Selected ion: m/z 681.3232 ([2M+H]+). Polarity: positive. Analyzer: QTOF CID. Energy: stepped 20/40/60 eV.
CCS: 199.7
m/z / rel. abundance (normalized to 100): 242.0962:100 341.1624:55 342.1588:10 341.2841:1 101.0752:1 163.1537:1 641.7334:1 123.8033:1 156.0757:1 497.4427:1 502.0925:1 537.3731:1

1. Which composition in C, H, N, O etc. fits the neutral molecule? C15H24N4O3S
2. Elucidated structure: CC(C)(C)NC(=O)N1CCN(c2ccc(S(N)(=O)=O)cc2)CC1
